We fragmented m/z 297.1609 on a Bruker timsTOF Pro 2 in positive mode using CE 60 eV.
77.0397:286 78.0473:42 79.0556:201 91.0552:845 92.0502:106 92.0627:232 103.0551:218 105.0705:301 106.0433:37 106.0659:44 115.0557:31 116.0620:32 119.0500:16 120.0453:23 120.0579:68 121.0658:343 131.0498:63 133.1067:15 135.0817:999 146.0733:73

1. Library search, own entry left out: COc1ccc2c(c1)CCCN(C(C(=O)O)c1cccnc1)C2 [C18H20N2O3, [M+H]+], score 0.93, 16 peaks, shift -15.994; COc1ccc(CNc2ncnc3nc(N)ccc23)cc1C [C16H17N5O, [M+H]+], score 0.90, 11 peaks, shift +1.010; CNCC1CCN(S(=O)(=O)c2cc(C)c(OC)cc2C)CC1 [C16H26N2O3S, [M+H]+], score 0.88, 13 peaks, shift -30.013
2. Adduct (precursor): [M+H]+
3. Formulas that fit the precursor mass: C15H21FN2O3 (0.0 ppm), C18H20N2O2 (+3.9 ppm), C15H24ClF3 (+5.9 ppm), C8H24N8S2 (-9.8 ppm); 25 CHNOPSFCl formulas within 10 ppm
4. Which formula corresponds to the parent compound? C18H20N2O2
5. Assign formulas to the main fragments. 135.0817 C9H11O+, 121.0658 C8H9O+, 105.0705 C8H9+, 91.0552 C7H7+, 77.0397 C6H5+
6. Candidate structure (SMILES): COc1ccc2c(c1)CCCN(C(=O)Nc1ccccc1)C2
